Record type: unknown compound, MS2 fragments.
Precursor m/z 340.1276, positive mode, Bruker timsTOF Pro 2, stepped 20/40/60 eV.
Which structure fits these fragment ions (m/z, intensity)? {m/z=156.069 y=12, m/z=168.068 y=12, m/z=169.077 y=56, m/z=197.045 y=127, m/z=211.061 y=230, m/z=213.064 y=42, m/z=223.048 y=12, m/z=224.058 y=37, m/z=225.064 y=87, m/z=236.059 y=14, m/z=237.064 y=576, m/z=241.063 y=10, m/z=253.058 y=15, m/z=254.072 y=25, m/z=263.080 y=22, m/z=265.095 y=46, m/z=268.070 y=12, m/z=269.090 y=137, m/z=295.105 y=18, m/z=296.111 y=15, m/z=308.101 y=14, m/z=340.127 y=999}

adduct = [M+H]+
formula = C16H16F3N3O2
smiles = COC1CC(C(N)=O)N(c2ccnc3cc(C(F)(F)F)ccc23)C1
